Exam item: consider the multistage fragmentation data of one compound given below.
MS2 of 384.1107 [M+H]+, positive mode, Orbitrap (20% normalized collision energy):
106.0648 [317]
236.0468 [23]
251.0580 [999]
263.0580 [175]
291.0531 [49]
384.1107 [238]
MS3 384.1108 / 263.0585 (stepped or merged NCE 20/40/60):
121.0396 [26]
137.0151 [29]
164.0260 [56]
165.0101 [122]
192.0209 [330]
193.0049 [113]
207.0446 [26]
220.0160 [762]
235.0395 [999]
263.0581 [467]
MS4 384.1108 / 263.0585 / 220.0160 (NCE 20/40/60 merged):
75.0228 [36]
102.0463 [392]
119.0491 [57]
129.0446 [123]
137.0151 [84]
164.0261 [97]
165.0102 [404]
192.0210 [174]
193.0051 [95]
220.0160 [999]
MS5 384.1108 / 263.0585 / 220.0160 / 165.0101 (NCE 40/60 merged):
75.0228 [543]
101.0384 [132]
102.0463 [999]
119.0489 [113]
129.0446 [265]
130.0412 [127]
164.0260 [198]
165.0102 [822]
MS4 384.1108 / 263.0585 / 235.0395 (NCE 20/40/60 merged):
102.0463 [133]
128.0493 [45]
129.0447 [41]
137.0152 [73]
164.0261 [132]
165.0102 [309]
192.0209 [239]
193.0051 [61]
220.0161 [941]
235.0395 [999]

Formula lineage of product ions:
C20H19ClN3O3+, minus C7H7NO gives C13H12ClN2O2+, minus C2H5N gives C11H7ClNO2+, minus C2HNO gives C9H6ClO+
C20H19ClN3O3+, minus C7H7NO gives C13H12ClN2O2+, minus CH2N gives C12H10ClNO2+
Formula	C20H18ClN3O3
Smiles	c1cc(-c2ccc(OC)c(Cl)c2)oc1C=NNC(=O)CNc1ccccc1
